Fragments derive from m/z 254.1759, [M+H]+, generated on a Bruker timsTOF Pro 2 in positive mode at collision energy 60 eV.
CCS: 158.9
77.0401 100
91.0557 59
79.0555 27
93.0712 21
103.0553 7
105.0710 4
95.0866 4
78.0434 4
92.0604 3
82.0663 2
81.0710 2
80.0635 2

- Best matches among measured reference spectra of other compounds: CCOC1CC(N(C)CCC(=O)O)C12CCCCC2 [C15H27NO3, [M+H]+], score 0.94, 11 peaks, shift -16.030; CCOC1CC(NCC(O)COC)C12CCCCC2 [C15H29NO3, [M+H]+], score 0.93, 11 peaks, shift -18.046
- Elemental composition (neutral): C14H23NO3
- Rings/DBs: 4
- Structural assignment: O=C(C1CCOC1)N1CCC12CCC(CO)CC2
